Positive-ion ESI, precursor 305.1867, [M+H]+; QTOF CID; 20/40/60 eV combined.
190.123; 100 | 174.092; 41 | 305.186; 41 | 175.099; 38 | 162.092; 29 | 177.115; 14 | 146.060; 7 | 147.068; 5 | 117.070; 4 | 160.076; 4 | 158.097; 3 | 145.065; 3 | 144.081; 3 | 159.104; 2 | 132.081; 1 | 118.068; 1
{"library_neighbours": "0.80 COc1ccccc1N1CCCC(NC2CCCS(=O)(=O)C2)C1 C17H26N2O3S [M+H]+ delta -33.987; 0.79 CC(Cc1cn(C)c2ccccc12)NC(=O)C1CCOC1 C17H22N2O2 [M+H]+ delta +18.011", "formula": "C17H24N2O3", "groups": "amide, methoxy, aniline nitrogen, benzene ring, morpholine", "smiles": "COc1ccc(C)c2c1N(CC(=O)N1CCOCC1)CCC2", "name": "2-(8-methoxy-5-methyl-1,2,3,4-tetrahydroquinolin-1-yl)-1-(morpholin-4-yl)ethan-1-one"}
